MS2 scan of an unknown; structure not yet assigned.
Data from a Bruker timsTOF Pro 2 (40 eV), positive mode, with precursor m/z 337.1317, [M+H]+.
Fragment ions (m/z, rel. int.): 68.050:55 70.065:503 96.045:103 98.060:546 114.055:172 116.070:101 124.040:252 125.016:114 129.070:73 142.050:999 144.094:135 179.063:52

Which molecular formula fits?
C17H21ClN2O3
Enter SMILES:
OC(=O)C1CCN(C(=O)NCC(c2ccc(Cl)cc2)C2CC2)C1
